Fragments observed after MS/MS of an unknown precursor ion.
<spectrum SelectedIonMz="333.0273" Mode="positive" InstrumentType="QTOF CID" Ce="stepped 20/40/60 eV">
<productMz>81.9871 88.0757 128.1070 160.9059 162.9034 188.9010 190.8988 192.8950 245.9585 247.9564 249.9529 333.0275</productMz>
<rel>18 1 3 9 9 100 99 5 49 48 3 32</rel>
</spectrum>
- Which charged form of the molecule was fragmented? [M+H]+
- Fragment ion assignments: 245.9585 C8H9BrNOS+; 188.9010 C5H2BrOS+; 160.9059 C4H2BrS+; 81.9871 C4H2S+
- Annotation, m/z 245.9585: C8H9BrNOS+
- What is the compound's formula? C12H17BrN2O2S
- Hydrogen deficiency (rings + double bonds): 5
- Annotated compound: 5-bromo-N-[2-(morpholin-4-yl)propyl]thiophene-3-carboxamide
- Canonical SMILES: CC(CNC(=O)c1csc(Br)c1)N1CCOCC1
